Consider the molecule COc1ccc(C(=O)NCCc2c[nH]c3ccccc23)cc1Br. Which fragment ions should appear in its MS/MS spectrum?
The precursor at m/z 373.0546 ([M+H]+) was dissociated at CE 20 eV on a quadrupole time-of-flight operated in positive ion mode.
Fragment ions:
{"mz_values": [144.0813, 212.9552, 373.0536, 356.0276, 229.9822],
 "intensity_values": [100, 100, 16, 8, 2]}
CCS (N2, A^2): 177.4
